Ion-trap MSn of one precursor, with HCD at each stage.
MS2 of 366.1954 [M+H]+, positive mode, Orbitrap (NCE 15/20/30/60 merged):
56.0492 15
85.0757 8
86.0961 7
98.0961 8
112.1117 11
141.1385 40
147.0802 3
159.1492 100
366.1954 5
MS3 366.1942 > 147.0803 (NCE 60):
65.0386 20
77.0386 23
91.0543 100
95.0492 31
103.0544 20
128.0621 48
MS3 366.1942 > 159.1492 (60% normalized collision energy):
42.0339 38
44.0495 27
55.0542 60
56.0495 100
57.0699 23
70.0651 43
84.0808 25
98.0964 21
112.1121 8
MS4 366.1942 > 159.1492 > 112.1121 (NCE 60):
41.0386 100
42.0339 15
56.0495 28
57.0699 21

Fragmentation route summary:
C19H29ClN3O2+ -(C11H10ClNO)-> C8H19N2O+ -(CH5NO)-> C7H14N+
- What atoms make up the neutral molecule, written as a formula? C19H28ClN3O2
- Structure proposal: CC(C)(O)CN1CCN(C(=O)NC2CC(c3ccc(Cl)cc3)C2)CC1
